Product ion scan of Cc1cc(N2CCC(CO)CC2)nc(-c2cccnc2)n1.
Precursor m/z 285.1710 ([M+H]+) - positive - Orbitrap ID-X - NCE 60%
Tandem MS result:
medium (5 to 30%)	200.106 [C11H12N4+]; 253.145 [C15H17N4+]
tall (over 30%)	84.044 [C4H6NO+]; 98.096 [C6H12N+]; 171.079 [C10H9N3+]; 172.087 [C10H10N3+]; 199.098 [C11H11N4+]; 285.171 [C16H21N4O+]
